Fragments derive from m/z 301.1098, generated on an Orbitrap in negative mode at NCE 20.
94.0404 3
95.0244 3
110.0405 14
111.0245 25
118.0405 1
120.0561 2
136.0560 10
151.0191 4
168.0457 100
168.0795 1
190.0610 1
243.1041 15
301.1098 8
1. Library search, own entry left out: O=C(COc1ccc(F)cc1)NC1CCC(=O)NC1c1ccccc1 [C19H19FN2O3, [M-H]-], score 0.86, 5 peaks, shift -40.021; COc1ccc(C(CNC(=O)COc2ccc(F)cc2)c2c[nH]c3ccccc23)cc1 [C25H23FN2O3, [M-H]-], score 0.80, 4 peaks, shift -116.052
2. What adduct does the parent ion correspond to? [M-H]-
3. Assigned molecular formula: C15H15FN4O2
4. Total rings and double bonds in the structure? 10
5. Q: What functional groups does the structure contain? amide; benzene ring; aryl fluoride
6. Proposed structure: O=C(COc1ccc(F)cc1)NC1CN(c2cnccn2)C1
